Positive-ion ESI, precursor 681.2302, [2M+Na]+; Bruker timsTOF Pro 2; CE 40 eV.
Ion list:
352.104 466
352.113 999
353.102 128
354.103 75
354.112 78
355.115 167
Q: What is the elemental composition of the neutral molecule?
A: C17H19N3O2S
Q: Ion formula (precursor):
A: C34H38N6NaO4S2+
